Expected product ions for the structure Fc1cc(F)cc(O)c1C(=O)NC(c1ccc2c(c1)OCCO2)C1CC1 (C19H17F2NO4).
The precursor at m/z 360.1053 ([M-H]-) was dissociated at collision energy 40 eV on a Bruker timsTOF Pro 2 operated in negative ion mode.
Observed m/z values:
mz;height;assignment
89.0036;9;C6HO-
109.0097;3;C6H2FO-
129.0161;100;C6H3F2O-
176.0719;10;C10H10NO2-
360.1053;3;C19H16F2NO4-
CCS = 188.9
